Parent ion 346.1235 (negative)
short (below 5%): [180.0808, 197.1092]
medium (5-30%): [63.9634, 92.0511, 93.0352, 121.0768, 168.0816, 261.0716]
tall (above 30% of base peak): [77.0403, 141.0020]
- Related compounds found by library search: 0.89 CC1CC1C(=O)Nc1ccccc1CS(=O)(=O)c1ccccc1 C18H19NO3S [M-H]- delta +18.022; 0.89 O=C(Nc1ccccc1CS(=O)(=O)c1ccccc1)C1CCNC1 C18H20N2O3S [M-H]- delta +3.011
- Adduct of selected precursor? [M-H]-
- Which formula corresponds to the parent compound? C17H21N3O3S
- Structure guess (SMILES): CCCNC(=O)NCc1ccccc1NS(=O)(=O)c1ccccc1
- Instrument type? Bruker timsTOF Pro 2
- Energy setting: 60 eV
- Collision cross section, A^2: 179.6
